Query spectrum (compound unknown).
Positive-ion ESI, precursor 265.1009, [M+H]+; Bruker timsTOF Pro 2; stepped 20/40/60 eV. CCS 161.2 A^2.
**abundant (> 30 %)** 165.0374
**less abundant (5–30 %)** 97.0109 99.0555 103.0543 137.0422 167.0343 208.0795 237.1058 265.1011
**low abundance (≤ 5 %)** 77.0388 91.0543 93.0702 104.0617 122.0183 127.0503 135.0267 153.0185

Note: [M+H]+ assumed; M = 265.1009 - 1.0073 = 264.0936 Da.
Candidates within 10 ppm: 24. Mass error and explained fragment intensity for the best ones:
C13H16N2O2S +1.4 ppm, 95%
C8H11F3N6O -3.9 ppm, 78%
C10H14F2N2O4 +5.5 ppm, 83%
Fragment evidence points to C13H16N2O2S; deviation +1.4 ppm, 7 rings plus double bonds.
Fragment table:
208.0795 C11H14NOS+, loss of C2H3NO
165.0374 C9H9OS+, loss of C4H8N2O
137.0422 C8H9S+, loss of C5H8N2O2
99.0555 C4H7N2O+, loss of C9H10OS
97.0109 C5H5S+, loss of C8H12N2O2
Pieces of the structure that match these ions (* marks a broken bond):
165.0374 *C(=O)c1csc2c1CCCC2
137.0422 *c1csc2c1CCCC2
99.0555 *N1CCNC(=O)C1
The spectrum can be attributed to 4-(4,5,6,7-tetrahydro-1-benzothiophene-3-carbonyl)piperazin-2-one, C13H16N2O2S, O=C1CN(C(=O)c2csc3c2CCCC3)CCN1.
